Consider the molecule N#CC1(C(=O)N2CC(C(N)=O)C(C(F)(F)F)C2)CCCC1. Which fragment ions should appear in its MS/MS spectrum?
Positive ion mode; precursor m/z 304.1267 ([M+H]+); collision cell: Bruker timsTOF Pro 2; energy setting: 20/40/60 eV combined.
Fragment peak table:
#m/z	RA	Ion
304.127	1000	C13H17F3N3O2+
287.101	609	C13H14F3N2O2+
67.054	462	C5H7+
94.065	426	C6H8N+
166.048	298	C6H7F3NO+
259.106	139	C12H14F3N2O+
165.064	94	C6H8F3N2+
65.039	50	C5H5+
CCS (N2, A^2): 161.7
